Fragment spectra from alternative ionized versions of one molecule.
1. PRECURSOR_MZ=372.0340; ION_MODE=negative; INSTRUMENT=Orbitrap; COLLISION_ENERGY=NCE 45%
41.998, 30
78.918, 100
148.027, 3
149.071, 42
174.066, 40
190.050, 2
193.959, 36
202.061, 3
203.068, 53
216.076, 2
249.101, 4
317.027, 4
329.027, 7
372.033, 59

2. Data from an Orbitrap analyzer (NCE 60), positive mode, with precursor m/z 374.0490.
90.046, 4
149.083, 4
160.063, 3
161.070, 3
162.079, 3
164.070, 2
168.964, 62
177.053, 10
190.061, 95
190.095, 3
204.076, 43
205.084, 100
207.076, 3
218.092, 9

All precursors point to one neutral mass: 373.0413 from 372.0340 as [M-H]-; 373.0417 from 374.0490 as [M+H]+.
Formula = C17H16BrN3O2
Fragments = from the [M+H]+ precursor, 205.084 C10H11N3O2+, 204.076 C10H10N3O2+, 190.061 C9H8N3O2+, 177.053 C8H7N3O2+, 168.964 C7H6Br+
Smiles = C(c1cccc(Br)c1)c1c(=O)[nH]n2c(=O)c3c([nH]c12)CCCC3
